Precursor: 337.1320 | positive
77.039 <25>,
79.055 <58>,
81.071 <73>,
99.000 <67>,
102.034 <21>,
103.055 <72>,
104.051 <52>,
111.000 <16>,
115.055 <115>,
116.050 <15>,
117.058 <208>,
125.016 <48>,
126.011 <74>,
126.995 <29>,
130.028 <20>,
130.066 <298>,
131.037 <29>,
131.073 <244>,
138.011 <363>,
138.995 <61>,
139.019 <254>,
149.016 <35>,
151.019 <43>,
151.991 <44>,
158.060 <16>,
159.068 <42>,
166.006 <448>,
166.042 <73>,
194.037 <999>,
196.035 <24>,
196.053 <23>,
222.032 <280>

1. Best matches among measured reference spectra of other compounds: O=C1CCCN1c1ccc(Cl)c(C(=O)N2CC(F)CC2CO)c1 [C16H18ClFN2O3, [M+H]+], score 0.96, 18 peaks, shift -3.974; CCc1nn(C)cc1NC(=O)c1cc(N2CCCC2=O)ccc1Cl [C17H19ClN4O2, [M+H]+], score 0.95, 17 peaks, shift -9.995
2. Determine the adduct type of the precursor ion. [M+H]+
3. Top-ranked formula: C17H21ClN2O3
4. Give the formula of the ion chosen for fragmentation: C17H22ClN2O3+
5. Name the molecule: 2-chloro-N-[1-(hydroxymethyl)cyclopentyl]-5-(2-oxopyrrolidin-1-yl)benzamide
6. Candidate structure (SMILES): O=C(NC1(CO)CCCC1)c1cc(N2CCCC2=O)ccc1Cl
7. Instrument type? Bruker timsTOF Pro 2
8. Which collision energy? 60 eV
9. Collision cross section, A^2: 180.5
